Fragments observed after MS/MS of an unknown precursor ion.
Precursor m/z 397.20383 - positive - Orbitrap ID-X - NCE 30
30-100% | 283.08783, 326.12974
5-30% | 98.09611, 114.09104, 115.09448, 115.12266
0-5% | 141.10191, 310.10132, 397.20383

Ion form [M+H]+; neutral M computed as 397.20383 - 1.0073 = 396.1966.
Q: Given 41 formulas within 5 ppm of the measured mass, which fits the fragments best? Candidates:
C23H29N2O2P -0.3 ppm, 95%
C13H28N6O8 -0.8 ppm, 95%
C22H25FN4O2 +1.0 ppm, 95%
C14H24N10O4 -4.2 ppm, 95%
The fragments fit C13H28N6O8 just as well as C22H25FN4O2, but the true formula is C22H25FN4O2 (+1.0 ppm, RDBE 12).
Fragment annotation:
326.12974 C18H17FN3O2+, loss of pyrrolidine (C4H9N)
283.08783 C16H12FN2O2+, loss of C6H14N2
141.10191 C7H13N2O+, loss of C15H13FN2O
115.12266 C6H15N2+, loss of C16H11FN2O2
98.09611 C6H12N+, loss of C16H14FN3O2
Here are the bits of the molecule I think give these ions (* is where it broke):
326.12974 *CCNC(=O)c1c(C)[nH]c(C=C2C(=O)Nc3ccc(F)cc32)c1C
283.08783 *C(=O)c1c(C)[nH]c(C=C2C(=O)Nc3ccc(F)cc32)c1C
141.10191 *C(=O)NCCN1CCCC1
115.12266 *NCCN1CCCC1
Assigned: Toceranib / C22H25FN4O2 / N(CCN1CCCC1)C(=O)c1c(C)[nH]c(C=C2C(=O)Nc3ccc(F)cc32)c1C
